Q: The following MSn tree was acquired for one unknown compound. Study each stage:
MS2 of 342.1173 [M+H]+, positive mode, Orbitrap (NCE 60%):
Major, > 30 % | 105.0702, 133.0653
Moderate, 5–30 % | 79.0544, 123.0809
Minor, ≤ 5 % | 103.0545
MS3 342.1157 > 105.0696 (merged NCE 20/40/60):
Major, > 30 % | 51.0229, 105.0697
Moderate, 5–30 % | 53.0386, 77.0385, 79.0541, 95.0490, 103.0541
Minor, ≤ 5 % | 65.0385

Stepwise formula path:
C19H20NO3S+ -(C11H11NO3S)-> C8H9+
Formula: C19H19NO3S
Smiles: Cc1ccc(C(=O)NCC(O)c2cc(-c3ccco3)cs2)c(C)c1
